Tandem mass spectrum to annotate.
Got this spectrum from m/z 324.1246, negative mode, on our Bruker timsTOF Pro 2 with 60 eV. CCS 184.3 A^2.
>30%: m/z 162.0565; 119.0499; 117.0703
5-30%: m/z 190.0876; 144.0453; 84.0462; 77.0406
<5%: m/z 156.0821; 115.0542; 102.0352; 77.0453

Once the [M-H]- adduct is accounted for, M = 324.1246 + 1.0073 = 325.1319 Da.
For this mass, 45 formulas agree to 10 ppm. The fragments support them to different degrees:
C12H19N7O2S -0.7 ppm, 100%
C19H19NO4 +1.4 ppm, 100%
C16H20FNO5 -2.1 ppm, 100%
Result: C19H19NO4 (+1.4 ppm, RDBE 11). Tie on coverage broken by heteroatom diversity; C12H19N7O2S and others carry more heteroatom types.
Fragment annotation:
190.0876 C11H12NO2-, loss of C8H6O2
162.0565 C9H8NO2-, loss of C10H10O2
144.0453 C9H6NO-, loss of C10H12O3
119.0499 C8H7O-, loss of C11H11NO3
117.0703 C9H9-, loss of C10H9NO4
84.0462 C4H6NO-, loss of C15H12O3
77.0406 C6H5-, loss of C13H13NO4
Matched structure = rac-4-({[(2R,3R)-2-phenyloxolan-3-yl]formamido}methyl)benzoic acid, C19H19NO4, O=C(O)c1ccc(CNC(=O)C2CCOC2c2ccccc2)cc1
